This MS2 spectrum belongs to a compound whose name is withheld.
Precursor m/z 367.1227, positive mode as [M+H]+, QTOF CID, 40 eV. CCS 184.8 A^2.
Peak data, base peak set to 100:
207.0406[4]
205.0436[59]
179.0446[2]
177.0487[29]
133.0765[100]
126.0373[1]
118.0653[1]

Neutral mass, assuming [M+H]+: 367.1227 - 1.0073 = 366.1154 Da.
formula_candidates=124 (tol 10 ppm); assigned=C19H18N4O2S; error=+1.0 ppm; rdbe=13
Reading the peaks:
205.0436 C10H9N2OS+, loss of C9H10N2O
177.0487 C9H9N2S+, loss of C10H10N2O2
133.0765 C8H9N2+, loss of C11H10N2O2S
Possible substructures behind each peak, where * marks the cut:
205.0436 *C(=O)c1csc(-c2ccc(C)n2C)n1
177.0487 *c1csc(-c2ccc(C)n2C)n1
Best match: (2S)-1-[2-(1,5-dimethyl-1H-pyrrol-2-yl)-1,3-thiazole-4-carbonyl]-2,3-dihydro-1H-indole-2-carboxamide (C19H18N4O2S), SMILES Cc1ccc(-c2nc(C(=O)N3c4ccccc4CC3C(N)=O)cs2)n1C
